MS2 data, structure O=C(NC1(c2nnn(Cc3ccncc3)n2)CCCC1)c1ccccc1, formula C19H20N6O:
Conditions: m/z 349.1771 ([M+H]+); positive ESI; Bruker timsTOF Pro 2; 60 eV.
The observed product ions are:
77.0388	857	C6H5+
79.0421	46	C5H5N+
79.0542	54	C6H7+
80.0498	282	C5H6N+
91.0548	77
92.0500	137	C6H6N+
93.0578	540	C6H7N+
103.0546	33
104.0501	114	C7H6N+
105.0343	999	C7H5O+
106.0655	27	C7H8N+
115.0554	39
117.0574	58	C8H7N+
117.0695	29
118.0660	37	C8H8N+
130.0662	123	C9H8N+
143.0733	59	C10H9N+
144.0808	82	C10H10N+
156.0805	58	C11H10N+
172.0764	50	C11H10NO+
CCS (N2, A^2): 188.0
